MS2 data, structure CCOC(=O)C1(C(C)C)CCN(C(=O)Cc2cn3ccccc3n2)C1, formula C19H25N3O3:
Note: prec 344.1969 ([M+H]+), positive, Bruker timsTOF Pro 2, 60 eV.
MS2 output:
productMz <- c(131.061, 105.045, 159.056, 78.034, 112.112, 83.086)
height <- c(100, 33, 8, 8, 4, 3)
ion <- c("C8H7N2+", NA, "C9H7N2O+", "C5H4N+", "C7H14N+", "C6H11+")
CCS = 186.5
